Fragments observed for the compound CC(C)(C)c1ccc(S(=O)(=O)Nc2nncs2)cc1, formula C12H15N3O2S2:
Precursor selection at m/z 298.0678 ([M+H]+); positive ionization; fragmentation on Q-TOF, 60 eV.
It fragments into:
131.0861=54 C10H11+; 129.0707=23; 117.0702=395 C9H9+; 115.0546=284 C9H7+; 105.0703=619; 103.0549=223; 93.0702=50; 91.0549=999; 79.0548=266 C6H7+; 77.0393=364 C6H5+; 65.0394=33
CCS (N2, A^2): 243.1
